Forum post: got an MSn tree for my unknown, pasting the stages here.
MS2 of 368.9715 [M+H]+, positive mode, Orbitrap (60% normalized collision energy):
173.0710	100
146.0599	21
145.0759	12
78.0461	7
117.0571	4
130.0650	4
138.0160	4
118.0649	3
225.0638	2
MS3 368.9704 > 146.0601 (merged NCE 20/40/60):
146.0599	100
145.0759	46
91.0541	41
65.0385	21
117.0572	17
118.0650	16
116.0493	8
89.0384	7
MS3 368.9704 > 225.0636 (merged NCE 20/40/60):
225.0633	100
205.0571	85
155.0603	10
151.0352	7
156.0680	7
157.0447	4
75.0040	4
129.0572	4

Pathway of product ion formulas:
C11H9F3IN2O+ -(HIO)-> C11H8F3N2+
FORMULA: C11H8F3IN2O
SMILES: FC(F)(F)c1cc(=O)n(-c2ccc(I)cc2C)[nH]1
